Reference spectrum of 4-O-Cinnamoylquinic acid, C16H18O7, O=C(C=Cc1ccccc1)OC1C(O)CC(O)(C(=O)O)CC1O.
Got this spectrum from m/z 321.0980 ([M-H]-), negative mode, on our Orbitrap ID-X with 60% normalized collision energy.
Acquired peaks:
41.0027|0.03 (C2HO-)
43.0184|0.04 (C2H3O-)
57.0340|0.03 (C3H5O-)
59.0132|0.07 (C2H3O2-)
67.0183|0.19 (C4H3O-)
69.0340|0.04 (C4H5O-)
71.0132|0.08 (C3H3O2-)
81.0339|0.03 (C5H5O-)
83.0495|0.04 (C5H7O-)
93.0339|1.00 (C6H5O-)
109.0289|0.03 (C6H5O2-)
111.0445|0.15 (C6H7O2-)
137.0236|0.09 (C7H5O3-)
147.0443|0.14 (C9H7O2-)
155.0341|0.03 (C7H7O4-)
173.0446|0.53 (C7H9O5-)
